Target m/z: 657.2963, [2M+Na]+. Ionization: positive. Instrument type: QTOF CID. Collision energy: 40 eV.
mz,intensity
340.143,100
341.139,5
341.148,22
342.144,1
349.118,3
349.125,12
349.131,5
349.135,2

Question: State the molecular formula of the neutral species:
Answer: C17H20FN3O2
Question: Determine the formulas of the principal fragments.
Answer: 340.143 C17H20FN3NaO2+
